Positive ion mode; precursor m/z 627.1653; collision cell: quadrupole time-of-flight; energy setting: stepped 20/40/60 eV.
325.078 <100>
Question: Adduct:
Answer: [2M+Na]+
Question: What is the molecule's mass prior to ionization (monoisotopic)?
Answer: 302.0878
Question: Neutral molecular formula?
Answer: C13H13F3N2O3
